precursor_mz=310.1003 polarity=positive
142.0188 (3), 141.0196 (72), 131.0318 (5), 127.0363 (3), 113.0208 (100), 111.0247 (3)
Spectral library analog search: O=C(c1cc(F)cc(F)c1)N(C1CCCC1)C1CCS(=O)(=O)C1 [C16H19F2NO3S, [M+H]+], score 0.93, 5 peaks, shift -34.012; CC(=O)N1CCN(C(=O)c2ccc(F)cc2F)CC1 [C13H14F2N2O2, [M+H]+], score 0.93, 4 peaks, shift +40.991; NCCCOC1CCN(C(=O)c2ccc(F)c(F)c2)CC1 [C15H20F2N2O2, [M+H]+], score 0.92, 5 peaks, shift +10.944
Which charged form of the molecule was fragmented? [M+H]+
Formulas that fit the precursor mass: C14H13F2N3O3 (+1.7 ppm), C9H17ClFN7S (-2.7 ppm), C18H16NO2P (+3.7 ppm), C17H12FN3O2 (+5.4 ppm), C15H20NO2PS (-7.2 ppm); 49 CHNOPSFCl formulas within 10 ppm
Molecular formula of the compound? C14H13F2N3O3
Parent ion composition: C14H14F2N3O3+
What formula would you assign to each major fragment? 141.0196 C9H3NO+; 113.0208 C6H3F2+
Connectivity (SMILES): O=C(NC1COCC1Oc1cn[nH]c1)c1ccc(F)c(F)c1
Instrument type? Bruker timsTOF Pro 2
Collision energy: 60 eV
Collision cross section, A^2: 163.9
